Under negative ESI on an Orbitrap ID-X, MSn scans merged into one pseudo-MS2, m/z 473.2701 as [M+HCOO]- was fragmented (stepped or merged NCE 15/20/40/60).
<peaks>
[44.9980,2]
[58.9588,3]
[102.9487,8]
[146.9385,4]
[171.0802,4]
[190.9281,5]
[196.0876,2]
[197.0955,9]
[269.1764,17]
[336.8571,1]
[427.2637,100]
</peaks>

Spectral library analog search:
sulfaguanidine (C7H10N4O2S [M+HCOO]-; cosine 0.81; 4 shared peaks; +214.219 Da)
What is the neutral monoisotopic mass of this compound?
428.2722
Formula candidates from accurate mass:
C23H36N6S (-0.7 ppm), C17H35F3N6O3 (-0.9 ppm), C25H36F4O (+3.9 ppm); 34 CHNOPSFCl formulas within 5 ppm
Which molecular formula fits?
C23H36N6S
RDBE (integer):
9
What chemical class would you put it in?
Piperazines
Structure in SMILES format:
CCN(CC)CCNC(=S)Nc1ccc2nc(N3CCN(CC)CC3)cc(C)c2c1
Best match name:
D-I03
